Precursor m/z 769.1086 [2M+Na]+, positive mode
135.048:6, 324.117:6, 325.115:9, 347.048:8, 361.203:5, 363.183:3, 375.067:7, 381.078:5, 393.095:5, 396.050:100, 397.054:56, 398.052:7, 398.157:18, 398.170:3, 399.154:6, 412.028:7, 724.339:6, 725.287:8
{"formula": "C16H14F3NO4S", "groups": "sulfonamide; benzene ring; trifluoromethyl", "smiles": "O=S(=O)(NCc1cccc2c1OCO2)c1ccc(CC(F)(F)F)cc1", "instrument": "Bruker timsTOF Pro 2", "collision_energy": "20 eV", "ccs": "256.5"}
